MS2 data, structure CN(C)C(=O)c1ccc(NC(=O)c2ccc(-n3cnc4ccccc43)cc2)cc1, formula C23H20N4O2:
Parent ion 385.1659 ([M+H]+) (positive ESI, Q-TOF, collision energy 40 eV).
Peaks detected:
221.072; 100.0 (C14H9N2O+)
340.109; 16.7 (C21H14N3O2+)
121.029; 5.8
72.045; 3.7 (C3H6NO+)
193.077; 2.9 (C13H9N2+)
385.167; 2.5 (C23H21N4O2+)
194.084; 2.3 (C13H10N2+)
